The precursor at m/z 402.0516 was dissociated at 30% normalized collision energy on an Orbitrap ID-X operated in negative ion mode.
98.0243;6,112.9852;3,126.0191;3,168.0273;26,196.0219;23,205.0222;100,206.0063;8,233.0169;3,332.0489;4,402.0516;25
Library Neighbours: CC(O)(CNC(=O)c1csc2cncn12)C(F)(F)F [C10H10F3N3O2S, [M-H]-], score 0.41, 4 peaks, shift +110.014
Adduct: [M-H]-
Formula: C13H11F6N3O5
Precursor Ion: C13H10F6N3O5-
Fragments: 332.0489 C12H9F3N3O5-; 233.0169 C11H3F2N2O2-; 168.0273 C5H5F3NO2-; 126.0191 C5H4NO3-; 98.0243 C4H4NO2-
Groups: amide; alcohol; nitro; benzene ring; trifluoromethyl
Smiles: CC(O)(CNC(=O)C(F)(F)F)C(=O)Nc1ccc([N+](=O)[O-])c(C(F)(F)F)c1
Name: Topilutamide
